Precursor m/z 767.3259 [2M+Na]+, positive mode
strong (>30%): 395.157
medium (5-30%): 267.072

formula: C20H24N2O5
precursor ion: C40H48N4NaO10+
instrument: Bruker timsTOF Pro 2
collision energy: 60 eV
ccs: 280.1
